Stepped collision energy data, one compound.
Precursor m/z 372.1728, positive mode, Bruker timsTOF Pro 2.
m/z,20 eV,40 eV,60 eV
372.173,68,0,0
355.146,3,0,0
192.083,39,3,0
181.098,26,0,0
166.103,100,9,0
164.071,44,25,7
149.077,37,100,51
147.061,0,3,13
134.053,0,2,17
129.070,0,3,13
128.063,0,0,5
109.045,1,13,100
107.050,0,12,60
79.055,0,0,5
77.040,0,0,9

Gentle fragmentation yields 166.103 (C10H13FN+) as the main ion, while stronger fragmentation makes 109.045 (C7H6F+) the main ion.
- What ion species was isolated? [M+H]+
- Top-ranked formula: C20H22FN3O3
- Annotated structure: NC(=O)COc1cccc(CNC(=O)N2CCCC2c2cccc(F)c2)c1
